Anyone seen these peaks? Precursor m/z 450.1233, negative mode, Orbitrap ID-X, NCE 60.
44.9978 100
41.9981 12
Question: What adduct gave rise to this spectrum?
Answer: [M+HCOO]-
Question: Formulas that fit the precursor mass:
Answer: C19H21FN3O4P (-0.7 ppm), C20H21ClFN3O3 (-1.1 ppm), C15H24ClF4N3OS (-3.4 ppm); 76 CHNOPSFCl formulas within 5 ppm
Question: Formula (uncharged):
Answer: C20H21ClFN3O3
Question: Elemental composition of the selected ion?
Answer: C21H22ClFN3O5-
Question: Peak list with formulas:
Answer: 41.9981 CNO-
